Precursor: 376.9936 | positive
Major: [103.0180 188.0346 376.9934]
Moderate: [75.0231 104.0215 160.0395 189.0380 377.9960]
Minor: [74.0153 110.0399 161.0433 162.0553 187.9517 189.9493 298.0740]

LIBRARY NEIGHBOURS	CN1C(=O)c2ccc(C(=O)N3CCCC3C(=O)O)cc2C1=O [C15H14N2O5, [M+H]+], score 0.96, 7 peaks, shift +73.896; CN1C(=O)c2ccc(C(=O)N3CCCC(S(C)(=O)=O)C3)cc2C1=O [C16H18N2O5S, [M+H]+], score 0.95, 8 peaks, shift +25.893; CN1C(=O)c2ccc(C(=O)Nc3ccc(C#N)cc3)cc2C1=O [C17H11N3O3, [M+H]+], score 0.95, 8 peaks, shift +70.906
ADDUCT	[M+H]+
FORMULA	C16H10BrFN2O3
NAME	N-(4-bromo-2-fluorophenyl)-2-methyl-1,3-dioxo-2,3-dihydro-1H-isoindole-5-carboxamide
SMILES	CN1C(=O)c2ccc(C(=O)Nc3ccc(Br)cc3F)cc2C1=O
INSTRUMENT	Bruker timsTOF Pro 2
COLLISION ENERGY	20/40/60 eV combined
CCS	181.6
